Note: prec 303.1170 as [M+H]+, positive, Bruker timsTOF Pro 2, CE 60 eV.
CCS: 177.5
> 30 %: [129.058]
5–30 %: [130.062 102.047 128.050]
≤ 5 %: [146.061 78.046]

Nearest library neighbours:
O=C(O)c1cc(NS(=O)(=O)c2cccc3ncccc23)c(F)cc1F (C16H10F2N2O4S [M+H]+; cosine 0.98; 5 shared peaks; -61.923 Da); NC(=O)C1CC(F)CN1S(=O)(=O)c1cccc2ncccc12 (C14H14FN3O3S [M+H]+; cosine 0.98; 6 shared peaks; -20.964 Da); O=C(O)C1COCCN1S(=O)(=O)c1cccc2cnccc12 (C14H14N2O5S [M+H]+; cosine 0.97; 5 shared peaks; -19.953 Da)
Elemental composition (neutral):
C16H18N2O2S
Which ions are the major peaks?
129.058 C9H7N+, 128.050 C9H6N+
Structure, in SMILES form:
O=S(=O)(c1ccc2ncccc2c1)N1CC2(CCCC2)C1
